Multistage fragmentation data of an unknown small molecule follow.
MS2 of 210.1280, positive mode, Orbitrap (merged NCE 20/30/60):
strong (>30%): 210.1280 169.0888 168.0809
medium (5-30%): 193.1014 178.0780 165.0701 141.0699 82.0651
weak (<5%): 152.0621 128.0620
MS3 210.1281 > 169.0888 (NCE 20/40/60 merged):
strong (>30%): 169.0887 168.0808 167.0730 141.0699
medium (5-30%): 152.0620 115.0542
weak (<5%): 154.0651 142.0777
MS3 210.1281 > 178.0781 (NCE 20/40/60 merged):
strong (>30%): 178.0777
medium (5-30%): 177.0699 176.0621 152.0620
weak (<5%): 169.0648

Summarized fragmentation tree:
C15H16N+ -(C3H5)-> C12H11N+
C15H16N+ -(CH6N)-> C14H10+
By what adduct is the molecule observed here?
[M+H]+
Assigned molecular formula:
C15H15N
Identify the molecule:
Centanafadine
Proposed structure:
c1ccc2cc(C34CNCC3C4)ccc2c1
